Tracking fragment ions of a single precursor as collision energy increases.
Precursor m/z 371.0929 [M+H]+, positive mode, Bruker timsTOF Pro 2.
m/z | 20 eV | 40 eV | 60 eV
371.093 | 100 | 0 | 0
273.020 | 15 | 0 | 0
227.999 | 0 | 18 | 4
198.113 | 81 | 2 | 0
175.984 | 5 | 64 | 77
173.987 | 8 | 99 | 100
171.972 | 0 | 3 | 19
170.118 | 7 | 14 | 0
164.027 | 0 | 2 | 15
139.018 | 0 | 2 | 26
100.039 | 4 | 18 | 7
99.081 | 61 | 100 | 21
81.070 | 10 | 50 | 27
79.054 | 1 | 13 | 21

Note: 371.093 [C17H21Cl2N2O3+] is the top peak at low CE, replaced by 173.987 [C7H6Cl2N+] once the energy is high.
Annotated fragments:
273.020 C11H11Cl2N2O2+, 227.999 C10H8Cl2NO+, 198.113 C10H16NO3+, 173.987 C7H6Cl2N+, 171.972 C7H4Cl2N+, 170.118 C9H16NO2+, 164.027 C9H7ClN+, 100.039 C4H6NO2+
Which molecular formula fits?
C17H20Cl2N2O3
Report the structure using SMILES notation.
CC(NC(=O)C1CC(=O)N(c2cc(Cl)cc(Cl)c2)C1)C1CCCO1
